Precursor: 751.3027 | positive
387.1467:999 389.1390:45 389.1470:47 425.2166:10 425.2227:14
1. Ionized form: [2M+Na]+
2. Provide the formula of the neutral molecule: C17H24N4O3S
3. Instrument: Bruker timsTOF Pro 2
4. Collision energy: 20 eV
5. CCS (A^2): 277.5
